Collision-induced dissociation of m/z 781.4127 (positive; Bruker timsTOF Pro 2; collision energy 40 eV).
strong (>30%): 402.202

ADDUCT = [2M+Na]+
FORMULA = C20H25N7O
